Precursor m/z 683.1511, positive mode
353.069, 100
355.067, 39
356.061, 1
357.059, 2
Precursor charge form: [2M+Na]+. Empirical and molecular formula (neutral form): C14H19ClN2O3S. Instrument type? Bruker timsTOF Pro 2. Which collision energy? 40 eV. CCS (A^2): 243.8.
